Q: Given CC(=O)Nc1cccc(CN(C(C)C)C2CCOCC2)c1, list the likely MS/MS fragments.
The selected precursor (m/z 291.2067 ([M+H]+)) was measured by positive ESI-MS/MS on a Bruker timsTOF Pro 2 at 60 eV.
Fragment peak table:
77.0389 287 C6H5+
79.0546 283 C6H7+
80.0500 21 C5H6N+
89.0391 21 C7H5+
106.0658 999 C7H8N+
107.0498 44 C7H7O+
148.0762 81 C9H10NO+
CCS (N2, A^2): 169.5
